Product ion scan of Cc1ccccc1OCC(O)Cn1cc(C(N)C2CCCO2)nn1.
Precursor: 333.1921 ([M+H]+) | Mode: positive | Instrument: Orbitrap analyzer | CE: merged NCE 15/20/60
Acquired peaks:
41.0385/3
55.0177/3
66.0336/6
68.0493/4
71.0489/46
79.0539/4
82.0397/3
91.0539/12
93.0696/3
95.0488/3
96.0441/3
105.0696/6
109.0645/6
119.0853/7
121.0646/3
147.0804/6
152.0817/3
218.1177/16
316.1656/100
333.1922/5
